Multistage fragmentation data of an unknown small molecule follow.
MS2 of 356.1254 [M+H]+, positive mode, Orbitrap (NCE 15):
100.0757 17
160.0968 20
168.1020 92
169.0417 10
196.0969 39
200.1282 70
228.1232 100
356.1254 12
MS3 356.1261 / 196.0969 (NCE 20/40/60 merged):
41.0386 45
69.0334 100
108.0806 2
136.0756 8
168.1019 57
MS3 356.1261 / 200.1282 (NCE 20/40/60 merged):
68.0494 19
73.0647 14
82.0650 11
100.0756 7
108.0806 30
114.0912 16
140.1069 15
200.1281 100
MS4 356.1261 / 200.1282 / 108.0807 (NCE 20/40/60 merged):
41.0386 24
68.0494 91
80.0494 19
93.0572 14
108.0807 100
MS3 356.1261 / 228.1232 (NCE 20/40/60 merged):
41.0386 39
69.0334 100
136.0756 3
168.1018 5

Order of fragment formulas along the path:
C17H23ClNO5+, minus C7H9ClO2 gives C10H14NO3+
C17H23ClNO5+, minus C7H5ClO2 gives C10H18NO3+, minus C3H8O3 gives C7H10N+
C17H23ClNO5+, minus C6H5ClO gives C11H18NO4+
formula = C17H22ClNO5
smiles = COC(=O)C1CC(OC)CN1C(=O)C(C)(C)Oc1ccc(Cl)cc1
